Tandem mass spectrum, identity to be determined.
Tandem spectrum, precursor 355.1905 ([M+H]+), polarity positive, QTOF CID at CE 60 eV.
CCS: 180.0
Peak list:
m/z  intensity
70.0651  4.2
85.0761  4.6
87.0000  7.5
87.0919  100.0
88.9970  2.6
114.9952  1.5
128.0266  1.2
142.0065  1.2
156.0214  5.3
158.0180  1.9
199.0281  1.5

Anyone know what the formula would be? C17H27ClN4O2. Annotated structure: CCC(C)(C)N1CCN(C(=O)NCc2cnc(OC)c(Cl)c2)CC1. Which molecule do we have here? N-[(5-chloro-6-methoxypyridin-3-yl)methyl]-4-(2-methylbutan-2-yl)piperazine-1-carboxamide.
